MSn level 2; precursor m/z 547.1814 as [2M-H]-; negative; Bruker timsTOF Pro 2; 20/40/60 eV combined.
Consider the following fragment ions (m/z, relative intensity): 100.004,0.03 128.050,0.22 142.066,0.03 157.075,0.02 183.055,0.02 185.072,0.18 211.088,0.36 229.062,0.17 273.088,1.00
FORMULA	C14H14N2O4
PRECURSOR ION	C28H27N4O8-
SMILES	CC(O)C(NC(=O)c1cccc2cccnc12)C(=O)O
